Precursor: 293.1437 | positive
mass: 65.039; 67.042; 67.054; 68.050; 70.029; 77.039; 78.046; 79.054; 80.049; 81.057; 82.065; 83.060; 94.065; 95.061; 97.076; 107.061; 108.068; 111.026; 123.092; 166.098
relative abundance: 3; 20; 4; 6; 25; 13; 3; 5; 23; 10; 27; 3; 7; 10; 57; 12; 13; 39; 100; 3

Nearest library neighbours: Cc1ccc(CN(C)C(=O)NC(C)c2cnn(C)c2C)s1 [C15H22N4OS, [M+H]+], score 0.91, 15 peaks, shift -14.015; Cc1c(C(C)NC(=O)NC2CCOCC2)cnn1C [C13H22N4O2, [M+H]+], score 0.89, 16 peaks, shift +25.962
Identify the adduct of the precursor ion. [M+H]+
Provide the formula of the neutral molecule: C14H20N4OS
Write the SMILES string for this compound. Cc1ccsc1CNC(=O)NC(C)c1cn(C)nc1C
Instrument: Bruker timsTOF Pro 2
Which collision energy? 60 eV
Collision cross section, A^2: 170.5
